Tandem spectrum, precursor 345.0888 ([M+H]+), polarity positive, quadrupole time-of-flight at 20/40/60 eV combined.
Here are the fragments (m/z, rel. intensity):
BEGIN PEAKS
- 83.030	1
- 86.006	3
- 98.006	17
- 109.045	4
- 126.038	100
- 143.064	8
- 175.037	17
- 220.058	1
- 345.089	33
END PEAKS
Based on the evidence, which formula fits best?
C15H15F3N2O2S
Resolved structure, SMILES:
FC(F)(F)Oc1cccc(CC(=O)NC(CC)c2nccs2)c1
Identified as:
N-[1-(1,3-thiazol-2-yl)propyl]-2-[3-(trifluoromethoxy)phenyl]acetamide
